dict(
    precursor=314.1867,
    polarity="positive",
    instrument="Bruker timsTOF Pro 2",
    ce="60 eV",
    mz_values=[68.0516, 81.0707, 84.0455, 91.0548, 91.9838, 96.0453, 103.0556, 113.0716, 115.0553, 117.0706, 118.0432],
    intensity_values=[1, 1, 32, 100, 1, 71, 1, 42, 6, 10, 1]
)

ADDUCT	[M+H]+
CANDIDATE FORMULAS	C18H23N3O2 (+1.3 ppm), C13H26F3N3S (-1.7 ppm), C13H23F4N3O (+5.4 ppm), C10H28ClN7S (-6.8 ppm); 26 CHNOPSFCl formulas within 10 ppm
FORMULA	C18H23N3O2
PRECURSOR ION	C18H24N3O2+
FRAGMENTS	117.0706 C9H9+, 115.0553 C9H7+, 113.0716 C5H9N2O+, 96.0453 C5H6NO+, 91.0548 C7H7+, 84.0455 C4H6NO+
NAME	3-[(1-benzylcyclobutyl)methyl]-1-[(5-methyl-1,2-oxazol-3-yl)methyl]urea
SMILES	C(NC(=O)NCc1cc(C)on1)C1(Cc2ccccc2)CCC1
